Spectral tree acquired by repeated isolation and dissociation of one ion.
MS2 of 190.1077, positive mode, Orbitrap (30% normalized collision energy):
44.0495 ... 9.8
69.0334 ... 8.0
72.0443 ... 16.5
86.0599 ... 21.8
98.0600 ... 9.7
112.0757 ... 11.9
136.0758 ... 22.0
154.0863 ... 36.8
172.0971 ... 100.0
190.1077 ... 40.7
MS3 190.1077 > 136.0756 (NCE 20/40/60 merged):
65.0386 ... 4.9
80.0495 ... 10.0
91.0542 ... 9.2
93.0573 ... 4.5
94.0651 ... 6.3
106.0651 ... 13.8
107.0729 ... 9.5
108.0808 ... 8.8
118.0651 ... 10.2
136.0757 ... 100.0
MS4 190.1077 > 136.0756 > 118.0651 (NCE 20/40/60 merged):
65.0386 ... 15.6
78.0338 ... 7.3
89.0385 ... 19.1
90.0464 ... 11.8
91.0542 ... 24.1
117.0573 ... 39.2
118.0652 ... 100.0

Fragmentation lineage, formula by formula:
C8H16NO4+ -(H6O3)-> C8H10NO+ -(H2O)-> C8H8N+
Question: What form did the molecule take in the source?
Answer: [M+H]+
Question: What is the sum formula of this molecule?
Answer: C8H15NO4
Question: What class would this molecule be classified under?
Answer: Organoheterocyclic compounds / Indolizidines
Question: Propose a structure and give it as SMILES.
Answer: OC1CN2CCC(O)C2C(O)C1O
Question: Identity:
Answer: castanospermine
Question: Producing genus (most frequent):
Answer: Castanospermum
